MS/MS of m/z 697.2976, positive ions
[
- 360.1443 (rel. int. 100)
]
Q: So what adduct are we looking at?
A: [2M+Na]+
Q: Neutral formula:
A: C18H19N5O2
Q: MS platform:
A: Bruker timsTOF Pro 2
Q: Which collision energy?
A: 60 eV
Q: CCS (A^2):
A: 272.7
